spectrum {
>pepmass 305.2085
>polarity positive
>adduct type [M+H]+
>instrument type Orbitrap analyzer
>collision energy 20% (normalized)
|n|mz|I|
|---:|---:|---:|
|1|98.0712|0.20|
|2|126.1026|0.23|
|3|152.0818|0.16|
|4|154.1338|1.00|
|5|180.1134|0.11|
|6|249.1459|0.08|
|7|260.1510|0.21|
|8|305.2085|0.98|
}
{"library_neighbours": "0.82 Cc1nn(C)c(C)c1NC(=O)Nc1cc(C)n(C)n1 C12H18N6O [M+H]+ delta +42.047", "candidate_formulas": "C15H24N6O (+0.2 ppm), C15H32N2S2 (+1.8 ppm), C10H24F4N6 (+4.5 ppm); 7 CHNOPSFCl formulas within 5 ppm", "formula": "C15H24N6O", "fragments": "260.1510 C13H18N5O+, 154.1338 C8H16N3+, 152.0818 C7H10N3O+, 126.1026 C6H12N3+, 98.0712 C4H8N3+", "smiles": "CCC(C)n1nc(NC(=O)Nc2c(C)nn(C)c2C)cc1C"}
